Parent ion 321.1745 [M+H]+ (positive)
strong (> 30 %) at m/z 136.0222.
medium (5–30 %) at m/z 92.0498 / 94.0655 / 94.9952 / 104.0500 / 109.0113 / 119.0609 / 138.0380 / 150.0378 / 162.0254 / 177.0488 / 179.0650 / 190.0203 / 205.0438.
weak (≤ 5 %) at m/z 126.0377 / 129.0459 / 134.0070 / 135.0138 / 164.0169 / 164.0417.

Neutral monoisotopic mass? 320.1671. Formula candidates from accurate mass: C16H24N4OS (+0.4 ppm), C17H30Cl2O (-0.5 ppm), C13H25FN4O2S (-3.1 ppm), C11H24F4N4S (+4.5 ppm); 26 CHNOPSFCl formulas within 10 ppm. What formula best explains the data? C16H24N4OS. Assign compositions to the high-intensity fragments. 205.0438 C10H9N2OS+, 190.0203 C9H6N2OS+, 177.0488 C9H9N2S+, 162.0254 C8H6N2S+, 92.0498 C6H6N+. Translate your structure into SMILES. Cc1nc(-c2cc(C(=O)NC(CN)C(C)(C)C)n(C)c2)cs1. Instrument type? Bruker timsTOF Pro 2. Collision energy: 60 eV. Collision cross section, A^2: 186.8.
